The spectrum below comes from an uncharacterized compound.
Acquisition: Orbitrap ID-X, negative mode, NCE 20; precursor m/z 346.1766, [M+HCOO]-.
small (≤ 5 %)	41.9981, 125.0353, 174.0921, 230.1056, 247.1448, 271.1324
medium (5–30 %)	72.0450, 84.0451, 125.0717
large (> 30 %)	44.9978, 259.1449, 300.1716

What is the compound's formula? C17H23N3O2
Give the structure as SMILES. CCc1onc(C)c1NC(=O)NC(C)c1cc(C)cc(C)c1
